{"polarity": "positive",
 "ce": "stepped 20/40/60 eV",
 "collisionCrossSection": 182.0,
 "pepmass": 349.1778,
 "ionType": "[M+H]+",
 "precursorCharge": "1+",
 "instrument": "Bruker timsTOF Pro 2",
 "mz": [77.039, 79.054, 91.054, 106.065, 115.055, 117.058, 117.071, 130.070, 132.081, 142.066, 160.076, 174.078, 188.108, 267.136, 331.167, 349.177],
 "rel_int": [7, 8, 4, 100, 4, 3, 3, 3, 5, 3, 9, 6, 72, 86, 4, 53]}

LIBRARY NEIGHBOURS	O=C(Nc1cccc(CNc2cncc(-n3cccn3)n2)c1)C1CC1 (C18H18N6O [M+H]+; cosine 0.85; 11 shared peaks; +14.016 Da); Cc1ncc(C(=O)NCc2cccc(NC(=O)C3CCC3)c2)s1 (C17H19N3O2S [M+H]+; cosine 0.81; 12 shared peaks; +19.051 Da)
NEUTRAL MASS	348.1699
FORMULA	C19H20N6O
SMILES	O=C(Nc1cccc(CNc2cncc(-n3cccn3)n2)c1)C1CCC1
